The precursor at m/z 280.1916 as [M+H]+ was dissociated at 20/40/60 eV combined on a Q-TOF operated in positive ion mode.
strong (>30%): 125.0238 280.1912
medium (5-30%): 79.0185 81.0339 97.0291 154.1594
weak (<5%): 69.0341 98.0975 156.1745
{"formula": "C16H25NO3", "smiles": "CC(C)CC1CCCCCN1Cc1ccc(C(=O)O)o1", "name": "5-{[2-(2-methylpropyl)azepan-1-yl]methyl}furan-2-carboxylic acid"}
